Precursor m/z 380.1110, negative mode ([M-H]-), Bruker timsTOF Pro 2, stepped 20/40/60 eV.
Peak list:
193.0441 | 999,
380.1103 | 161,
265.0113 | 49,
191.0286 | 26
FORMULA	C17H23N3O3S2
FRAGMENTS	265.0113 C11H9N2O2S2-; 193.0441 C9H9N2OS-
SMILES	Cc1sc2nc(CSCC(=O)N3CC(C)OC(C)C3)[nH]c(=O)c2c1C
